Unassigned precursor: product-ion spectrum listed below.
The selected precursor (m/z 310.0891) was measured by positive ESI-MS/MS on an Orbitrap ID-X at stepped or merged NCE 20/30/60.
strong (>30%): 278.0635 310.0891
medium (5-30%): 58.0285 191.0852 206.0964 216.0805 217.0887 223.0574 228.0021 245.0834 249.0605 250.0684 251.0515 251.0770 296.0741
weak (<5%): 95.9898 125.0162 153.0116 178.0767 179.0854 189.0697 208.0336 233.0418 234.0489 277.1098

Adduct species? [M+H]+
Molecular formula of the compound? C18H15NO2S
Write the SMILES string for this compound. COC(=O)c1c(-c2ccc(-c3ccccc3)cc2)csc1N
